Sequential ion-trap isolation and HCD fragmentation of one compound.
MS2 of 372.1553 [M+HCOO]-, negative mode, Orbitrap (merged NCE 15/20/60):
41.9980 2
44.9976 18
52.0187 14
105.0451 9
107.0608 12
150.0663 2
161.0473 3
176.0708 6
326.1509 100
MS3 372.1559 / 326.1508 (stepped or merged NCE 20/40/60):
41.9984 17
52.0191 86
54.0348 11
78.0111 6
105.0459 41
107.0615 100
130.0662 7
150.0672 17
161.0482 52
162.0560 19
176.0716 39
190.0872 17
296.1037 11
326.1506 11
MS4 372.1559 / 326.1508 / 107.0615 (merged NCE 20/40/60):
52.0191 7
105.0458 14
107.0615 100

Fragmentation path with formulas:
C19H22N3O5-, minus CH2O2 gives C18H20N3O3-, minus C12H13NO3 gives C6H7N2-
formula: C18H21N3O3
smiles: N(C(=O)c1n[nH]c2c1CCC2)C1CCc2cc(OC)c(OC)cc21
